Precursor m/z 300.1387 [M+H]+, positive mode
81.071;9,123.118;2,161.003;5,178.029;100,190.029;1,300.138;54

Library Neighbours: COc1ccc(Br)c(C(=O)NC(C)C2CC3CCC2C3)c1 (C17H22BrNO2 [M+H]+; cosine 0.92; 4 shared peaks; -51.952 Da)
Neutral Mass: 299.1304
Formula: C13H21N3O3S
Precursor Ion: C13H22N3O3S+
Smiles: Cc1onc(N)c1S(=O)(=O)NC(C1CCC1)C1CCC1
Instrument: Bruker timsTOF Pro 2
Collision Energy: 20 eV
Ccs: 169.8
